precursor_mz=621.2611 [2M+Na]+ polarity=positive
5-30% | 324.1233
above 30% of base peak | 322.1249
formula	C15H22FNO2S
precursor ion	C30H44F2N2NaO4S2+
instrument	Bruker timsTOF Pro 2
collision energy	stepped 20/40/60 eV
ccs	240.3
